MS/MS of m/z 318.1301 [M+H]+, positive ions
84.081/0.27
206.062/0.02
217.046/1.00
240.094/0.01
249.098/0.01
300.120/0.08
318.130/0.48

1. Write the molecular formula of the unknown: C18H17F2NO2
2. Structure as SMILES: c1(F)cccc(F)c1-c1cccc(C(=O)N2CCCC(O)C2)c1
3. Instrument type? Orbitrap ID-X
4. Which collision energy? NCE 20
